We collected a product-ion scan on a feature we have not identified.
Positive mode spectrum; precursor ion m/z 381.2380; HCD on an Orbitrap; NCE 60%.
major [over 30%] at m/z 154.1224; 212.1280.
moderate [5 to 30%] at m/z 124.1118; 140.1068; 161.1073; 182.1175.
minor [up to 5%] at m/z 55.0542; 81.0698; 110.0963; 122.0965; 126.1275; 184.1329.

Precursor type [M+H]+; M(neutral) = 381.2380 - 1.0073 = 380.2307 Da.
At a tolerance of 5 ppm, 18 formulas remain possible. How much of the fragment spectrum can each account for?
C18H34F2N2O2S -0.5 ppm, 98%
C20H32N2O5 -1.0 ppm, 100%
C14H33N6O4P +1.7 ppm, 98%
C13H32N8O3S -2.9 ppm, 98%
C13H29FN8O4 +3.0 ppm, 98%
Formula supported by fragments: C20H32N2O5, -1.0 ppm, RDBE 6.
What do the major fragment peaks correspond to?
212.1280 C11H18NO3+, loss of C9H15NO2
182.1175 C10H16NO2+, loss of C10H17NO3
154.1224 C9H16NO+, loss of C11H17NO4
140.1068 C8H14NO+, loss of C12H19NO4
124.1118 C8H14N+, loss of C12H19NO5
Output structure CC1(C)CN(C(=O)COCC(=O)N2CC(C)(C)C3COCC32)C2COCC21, formula C20H32N2O5.
